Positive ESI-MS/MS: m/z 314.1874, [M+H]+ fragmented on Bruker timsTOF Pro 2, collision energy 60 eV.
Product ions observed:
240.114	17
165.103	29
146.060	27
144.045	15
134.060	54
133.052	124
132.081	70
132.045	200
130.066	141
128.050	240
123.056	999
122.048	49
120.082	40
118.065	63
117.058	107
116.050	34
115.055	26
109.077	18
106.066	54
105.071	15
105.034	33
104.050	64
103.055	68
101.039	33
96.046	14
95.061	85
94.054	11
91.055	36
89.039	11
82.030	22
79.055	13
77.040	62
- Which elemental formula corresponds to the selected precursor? C18H24N3O2+
- Annotation, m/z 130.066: C9H8N+
- Molecular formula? C18H23N3O2
- Report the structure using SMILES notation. CCCn1nc(C)c(C(=O)N2CC(CO)c3ccccc32)c1C
